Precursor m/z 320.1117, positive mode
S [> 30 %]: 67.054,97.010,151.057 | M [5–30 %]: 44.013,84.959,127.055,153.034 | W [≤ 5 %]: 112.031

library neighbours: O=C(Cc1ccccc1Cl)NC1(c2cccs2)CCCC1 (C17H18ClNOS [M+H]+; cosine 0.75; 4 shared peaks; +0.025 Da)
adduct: [M+H]+
formula: C17H18FNO2S
fragments: 153.034 C8H6FO2+, 151.057 C9H11S+, 127.055 C7H8FO+, 97.010 C5H5S+, 67.054 C5H7+
smiles: COc1ccc(C(=O)NC2(c3cccs3)CCCC2)cc1F
instrument: Orbitrap ID-X
collision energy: NCE 60%
